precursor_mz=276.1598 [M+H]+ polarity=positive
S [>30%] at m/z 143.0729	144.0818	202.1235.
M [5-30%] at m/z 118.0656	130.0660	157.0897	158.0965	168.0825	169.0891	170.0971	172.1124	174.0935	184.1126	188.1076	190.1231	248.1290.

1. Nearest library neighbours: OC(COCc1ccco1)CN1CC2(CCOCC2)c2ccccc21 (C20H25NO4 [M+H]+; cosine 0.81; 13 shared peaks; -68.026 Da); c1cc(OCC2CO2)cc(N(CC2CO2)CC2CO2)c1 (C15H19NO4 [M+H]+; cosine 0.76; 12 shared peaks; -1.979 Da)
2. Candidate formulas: C9H21N7OS (-1.1 ppm), C16H21NO3 (+1.4 ppm), C14H23F2NS (+2.2 ppm), C9H18FN7O2 (+7.0 ppm), C14H18FN5 (-7.6 ppm); 9 CHNOPSFCl formulas within 10 ppm
3. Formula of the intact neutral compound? C16H21NO3
4. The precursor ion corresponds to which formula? C16H22NO3+
5. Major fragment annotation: 202.1235 C13H16NO+; 172.1124 C12H14N+; 144.0818 C10H10N+; 143.0729 C10H9N+; 130.0660 C9H8N+
6. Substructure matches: amide; benzene ring
7. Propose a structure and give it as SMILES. C1COCCC12CN(C(=O)COCC)c1ccccc12
8. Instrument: Bruker timsTOF Pro 2
9. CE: 40 eV
10. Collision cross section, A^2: 165.1
